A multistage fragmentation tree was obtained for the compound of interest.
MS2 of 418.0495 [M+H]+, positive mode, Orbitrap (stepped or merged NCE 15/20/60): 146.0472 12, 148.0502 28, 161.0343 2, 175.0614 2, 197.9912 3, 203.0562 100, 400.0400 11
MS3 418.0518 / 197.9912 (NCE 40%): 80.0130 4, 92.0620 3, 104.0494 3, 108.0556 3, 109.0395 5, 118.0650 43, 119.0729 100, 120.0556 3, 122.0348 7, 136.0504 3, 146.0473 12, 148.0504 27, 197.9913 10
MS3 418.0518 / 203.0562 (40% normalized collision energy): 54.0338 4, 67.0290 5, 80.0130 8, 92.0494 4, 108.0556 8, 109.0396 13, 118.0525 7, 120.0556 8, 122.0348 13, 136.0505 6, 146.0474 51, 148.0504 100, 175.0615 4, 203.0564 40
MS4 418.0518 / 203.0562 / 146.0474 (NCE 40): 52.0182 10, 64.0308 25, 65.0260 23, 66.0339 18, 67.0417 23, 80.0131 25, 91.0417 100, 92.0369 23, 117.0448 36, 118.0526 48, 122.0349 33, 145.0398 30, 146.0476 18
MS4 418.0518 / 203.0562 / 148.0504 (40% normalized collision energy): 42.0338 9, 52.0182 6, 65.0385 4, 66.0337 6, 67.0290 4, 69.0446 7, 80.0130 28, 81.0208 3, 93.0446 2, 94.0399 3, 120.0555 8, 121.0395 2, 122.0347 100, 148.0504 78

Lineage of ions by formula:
C17H17BrN5O3+, minus C9H8N4O3 gives C8H9BrN+
C17H17BrN5O3+, minus C8H10BrNO gives C9H7N4O2+, minus C2HNO gives C7H6N3O+
formula	C17H16BrN5O3
smiles	Cc1c(C(=O)NCC(O)c2cccc(Br)c2)cnn1-c1ccc(=O)[nH]n1
